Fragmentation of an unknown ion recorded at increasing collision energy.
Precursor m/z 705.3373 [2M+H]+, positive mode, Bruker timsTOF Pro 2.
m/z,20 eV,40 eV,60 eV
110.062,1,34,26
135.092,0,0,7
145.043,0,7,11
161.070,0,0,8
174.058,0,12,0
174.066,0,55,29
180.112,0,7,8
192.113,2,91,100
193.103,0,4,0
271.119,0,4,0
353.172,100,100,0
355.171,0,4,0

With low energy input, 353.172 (C18H21N6O2+) is the prominent product ion; with high energy input, 192.113 (C10H14N3O+) is.
Q: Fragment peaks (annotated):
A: 353.172 C18H21N6O2+, 192.113 C10H14N3O+, 174.066 C9H8N3O+
Q: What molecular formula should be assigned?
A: C18H20N6O2
Q: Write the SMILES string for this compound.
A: CN1C(=O)CC(CNC(=O)c2cccc3[nH]cnc23)C1c1cnn(C)c1
